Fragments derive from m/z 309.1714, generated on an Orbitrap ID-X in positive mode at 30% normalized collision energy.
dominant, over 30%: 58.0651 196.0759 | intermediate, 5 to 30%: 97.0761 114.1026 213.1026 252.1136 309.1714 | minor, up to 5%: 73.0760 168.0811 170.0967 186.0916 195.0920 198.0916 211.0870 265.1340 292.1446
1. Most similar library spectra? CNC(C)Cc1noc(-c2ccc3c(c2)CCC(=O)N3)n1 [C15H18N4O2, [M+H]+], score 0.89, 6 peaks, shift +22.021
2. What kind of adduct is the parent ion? [M+H]+
3. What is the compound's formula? C18H20N4O
4. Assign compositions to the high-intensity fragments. 252.1136 C15H14N3O+, 114.1026 C5H12N3+, 58.0651 C3H8N+
5. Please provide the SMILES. c1(-c2ccccc2)ccc(-c2nc(CC(C)NC)no2)c(C)n1
